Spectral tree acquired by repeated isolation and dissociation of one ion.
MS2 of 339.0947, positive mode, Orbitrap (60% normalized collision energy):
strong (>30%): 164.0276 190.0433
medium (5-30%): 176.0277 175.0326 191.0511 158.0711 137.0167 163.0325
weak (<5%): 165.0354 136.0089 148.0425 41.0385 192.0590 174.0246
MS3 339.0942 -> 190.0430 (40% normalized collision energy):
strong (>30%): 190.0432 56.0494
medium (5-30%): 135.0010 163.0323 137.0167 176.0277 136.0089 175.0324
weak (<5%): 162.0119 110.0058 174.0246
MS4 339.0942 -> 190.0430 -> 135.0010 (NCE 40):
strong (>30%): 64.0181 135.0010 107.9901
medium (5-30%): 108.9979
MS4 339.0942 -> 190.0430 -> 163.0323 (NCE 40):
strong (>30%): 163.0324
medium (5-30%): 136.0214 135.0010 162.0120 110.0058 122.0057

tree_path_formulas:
C14H19N4O2S2+ -(C5H11NO2S)-> C9H8N3S+ -(C3H5N)-> C6H3N2S+
C14H19N4O2S2+ -(C5H11NO2S)-> C9H8N3S+ -(CHN)-> C8H7N2S+
ADDUCT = [M+H]+
FORMULA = C14H18N4O2S2
NAME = N-methyl-N-[(1-{thieno[3,2-d]pyrimidin-4-yl}azetidin-3-yl)methyl]cyclopropanesulfonamide
SMILES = CN(CC1CN(c2ncnc3ccsc23)C1)S(=O)(=O)C1CC1
